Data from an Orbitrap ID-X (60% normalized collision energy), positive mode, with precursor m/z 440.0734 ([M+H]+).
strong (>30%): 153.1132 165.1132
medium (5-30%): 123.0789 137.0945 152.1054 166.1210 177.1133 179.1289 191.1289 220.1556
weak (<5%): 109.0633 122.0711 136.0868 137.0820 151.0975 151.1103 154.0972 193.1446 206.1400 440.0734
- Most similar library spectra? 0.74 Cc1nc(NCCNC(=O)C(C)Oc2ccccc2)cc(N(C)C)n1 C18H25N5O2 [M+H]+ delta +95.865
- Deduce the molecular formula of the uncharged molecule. C17H22BrN5O2S
- Give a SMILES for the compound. Cc1cc(N(C)C)nc(N2CCN(S(=O)(=O)c3ccc(Br)cc3)CC2)n1
